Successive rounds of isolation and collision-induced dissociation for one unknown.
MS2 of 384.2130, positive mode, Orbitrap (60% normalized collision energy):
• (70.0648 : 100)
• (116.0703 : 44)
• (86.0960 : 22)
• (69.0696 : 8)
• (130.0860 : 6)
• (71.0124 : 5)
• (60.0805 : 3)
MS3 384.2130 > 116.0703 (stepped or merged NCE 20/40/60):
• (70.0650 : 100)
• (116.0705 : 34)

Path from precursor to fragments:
C18H30N3O6+ -(C13H20N2O4)-> C5H10NO2+
ADDUCT: [M+H]+
FORMULA: C18H29N3O6
SMILES: CCCNC(=O)C1OC1C(=O)NC(C(=O)N1CCCC1C(=O)O)C(C)CC
